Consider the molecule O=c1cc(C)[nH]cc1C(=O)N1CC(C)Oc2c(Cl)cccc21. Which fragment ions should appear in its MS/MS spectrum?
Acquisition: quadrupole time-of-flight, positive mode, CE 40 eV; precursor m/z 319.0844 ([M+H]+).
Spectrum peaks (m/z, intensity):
154.0502   3, 136.0399   100 (C7H6NO2+), 108.0452   7 (C6H6NO+), 92.0504   13 (C6H6N+)
80.0506   7 (C5H6N+)
Collision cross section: 172.2
